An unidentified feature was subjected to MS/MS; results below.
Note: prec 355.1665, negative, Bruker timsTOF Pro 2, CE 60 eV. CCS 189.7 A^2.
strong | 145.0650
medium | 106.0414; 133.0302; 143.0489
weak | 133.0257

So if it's [M-H]-, the molecule itself is 355.1665 + 1.0073 = 356.1738 Da.
Got 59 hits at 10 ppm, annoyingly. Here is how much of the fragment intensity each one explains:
C20H24N2O4 +0.5 ppm, 100%
C13H24N8O2S -1.5 ppm, 100%
C17H25FN2O5 -2.7 ppm, 100%
C15H25ClN6O2 +2.9 ppm, 100%
Rather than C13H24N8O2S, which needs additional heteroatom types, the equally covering C20H24N2O4 is selected (+0.5 ppm, RDBE 10).
Peak-by-peak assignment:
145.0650 C10H9O-, loss of C10H14N2O3
143.0489 C10H7O-, loss of C10H16N2O3
133.0302 C8H5O2-, loss of C12H18N2O2
106.0414 C7H6O-, loss of C13H17N2O3
Matched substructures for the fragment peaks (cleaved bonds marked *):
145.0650 *c1c(CC)oc2ccccc12
143.0489 *c1c(CC)oc2ccccc12
The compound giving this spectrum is (3aR,7aR)-2-(2-ethyl-1-benzofuran-3-carbonyl)-N-methyl-octahydropyrano[3,4-c]pyrrole-7a-carboxamide, C20H24N2O4, SMILES CCc1oc2ccccc2c1C(=O)N1CC2COCCC2(C(=O)NC)C1.
